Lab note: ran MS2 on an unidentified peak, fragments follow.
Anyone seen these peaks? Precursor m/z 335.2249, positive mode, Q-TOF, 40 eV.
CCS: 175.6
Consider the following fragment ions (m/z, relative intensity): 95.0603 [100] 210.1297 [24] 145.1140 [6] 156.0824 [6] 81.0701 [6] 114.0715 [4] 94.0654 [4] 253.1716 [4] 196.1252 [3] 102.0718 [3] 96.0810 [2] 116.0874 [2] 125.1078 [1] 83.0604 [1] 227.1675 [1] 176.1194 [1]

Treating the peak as [M+H]+ leaves a neutral of 335.2249 - 1.0073 = 334.2176 Da.
Mass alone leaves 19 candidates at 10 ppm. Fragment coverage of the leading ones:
C18H27FN4O +2.2 ppm, 100%
C10H26N10O3 -3.9 ppm, 87%
C21H26N4 +5.6 ppm, 91%
C11H24F2N10 +6.8 ppm, 96%
C13H30N6O2S +7.6 ppm, 87%
C18H27FN4O (+2.2 ppm, RDBE 7) gives the best fit to the product ions.
So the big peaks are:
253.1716 C14H22FN2O+, loss of C4H6N2
210.1297 C12H17FNO+, loss of C6H11N3
196.1252 C10H15FN3+, loss of C8H13NO
156.0824 C8H11FNO+, loss of C10H17N3
145.1140 C7H14FN2+, loss of C11H14N2O
114.0715 C6H9FN+, loss of C12H19N3O
95.0603 C5H7N2+, loss of C13H21FN2O
94.0654 C6H8N+, loss of C12H20FN3O
81.0701 C6H9+, loss of C12H19FN4O
Putative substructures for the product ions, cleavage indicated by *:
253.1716 *CN1CC(F)CC1CN(C)C(=O)C1CC=CCC1
210.1297 *C(F)CC(*)CN(C)C(=O)C1CC=CCC1
196.1252 *CC1CC(F)CN1Cc1nccn1C
145.1140 *CN1CC(F)CC1CN(*)C
Compound: C1(CN(C)C(=O)C2CC=CCC2)CC(F)CN1Cc1nccn1C; Formula: C18H27FN4O
